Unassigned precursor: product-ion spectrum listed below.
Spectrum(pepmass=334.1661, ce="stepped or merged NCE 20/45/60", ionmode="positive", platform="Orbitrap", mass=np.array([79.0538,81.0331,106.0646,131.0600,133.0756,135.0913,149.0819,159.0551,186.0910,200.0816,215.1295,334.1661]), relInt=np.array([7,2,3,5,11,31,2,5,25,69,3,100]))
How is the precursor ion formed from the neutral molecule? [M+H]+. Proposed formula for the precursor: C19H20N5O+. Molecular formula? C19H19N5O. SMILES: C1CCCc2ncnc(C(=O)Nc3cc(C)nn3-c3ccccc3)c21.
